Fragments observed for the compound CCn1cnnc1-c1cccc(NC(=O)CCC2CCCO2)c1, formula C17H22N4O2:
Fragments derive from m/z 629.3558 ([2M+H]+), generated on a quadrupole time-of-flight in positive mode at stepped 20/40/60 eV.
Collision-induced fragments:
[127.076,2] = C7H11O2+|[189.114,30] = C10H13N4+|[297.171,3] = C17H21N4O+|[315.182,100] = C17H23N4O2+.
Ion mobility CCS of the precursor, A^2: 248.7
